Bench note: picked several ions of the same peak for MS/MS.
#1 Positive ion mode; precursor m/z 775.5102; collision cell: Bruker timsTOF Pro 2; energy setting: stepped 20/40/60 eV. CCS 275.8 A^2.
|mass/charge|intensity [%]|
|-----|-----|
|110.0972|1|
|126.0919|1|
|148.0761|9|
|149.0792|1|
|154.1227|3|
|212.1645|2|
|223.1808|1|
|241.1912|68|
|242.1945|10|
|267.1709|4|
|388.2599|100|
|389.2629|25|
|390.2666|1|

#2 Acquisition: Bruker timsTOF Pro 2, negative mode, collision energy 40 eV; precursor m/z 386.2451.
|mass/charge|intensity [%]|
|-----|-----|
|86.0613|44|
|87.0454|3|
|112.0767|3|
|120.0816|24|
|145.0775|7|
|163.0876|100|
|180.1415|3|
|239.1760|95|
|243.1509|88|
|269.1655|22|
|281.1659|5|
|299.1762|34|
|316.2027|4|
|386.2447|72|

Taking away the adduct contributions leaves 387.2515 from 775.5102 as [2M+H]+; 387.2524 from 386.2451 as [M-H]-.
Formula: C22H33N3O3
Fragments: from the [M-H]- precursor, 299.1762 C18H23N2O2-; 243.1509 C15H19N2O-; 239.1760 C13H23N2O2-; 163.0876 C9H11N2O-; 86.0613 C4H8NO-
Smiles: CC(C)C(=O)NC1CCOC2(CCN(C(=O)c3cc4c([nH]3)CCCC4)CC2)C1
